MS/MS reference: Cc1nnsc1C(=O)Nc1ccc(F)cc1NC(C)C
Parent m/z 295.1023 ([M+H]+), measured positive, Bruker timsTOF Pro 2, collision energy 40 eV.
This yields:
70.9951 17
98.0407 20
98.9904 83
101.0057 12
110.0406 18 C6H5FN+
111.0479 11 C6H6FN+
125.0516 100 C6H6FN2+
137.0513 22 C7H6FN2+
151.0671 13 C8H8FN2+
153.0465 32 C7H6FN2O+
163.0674 61 C9H8FN2+
169.0234 12
173.0515 29
191.0618 30
192.0691 32
207.0382 8
